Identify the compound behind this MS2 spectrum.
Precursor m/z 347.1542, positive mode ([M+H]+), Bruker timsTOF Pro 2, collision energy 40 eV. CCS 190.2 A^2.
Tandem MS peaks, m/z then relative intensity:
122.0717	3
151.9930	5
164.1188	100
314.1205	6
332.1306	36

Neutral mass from [M+H]+: 347.1542 - 1.0073 = 346.1469 Da.
How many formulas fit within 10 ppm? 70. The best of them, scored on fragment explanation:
C17H22N4O2S +1.7 ppm, 100%
C16H26O6S +5.5 ppm, 100%
C13H22N4O7 -5.6 ppm, 100%
Tie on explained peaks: C17H22N4O2S vs C16H26O6S. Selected C17H22N4O2S at +1.7 ppm, RDBE 9.
My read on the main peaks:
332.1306 C16H20N4O2S+, loss of a methyl radical (CH3)
314.1205 C16H18N4OS+, loss of CH5O
164.1188 C9H14N3+, loss of C8H9NO2S
122.0717 C6H8N3+, loss of C11H15NO2S
Fragment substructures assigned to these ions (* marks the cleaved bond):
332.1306 *S(=O)c1ccc(C(=O)NCCc2nnc3n2CCCCC3)cc1
164.1188 *CCc1nnc2n1CCCCC2
Spectrum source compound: O=S(C)c1ccc(C(=O)NCCc2nnc3n2CCCCC3)cc1, C17H22N4O2S.
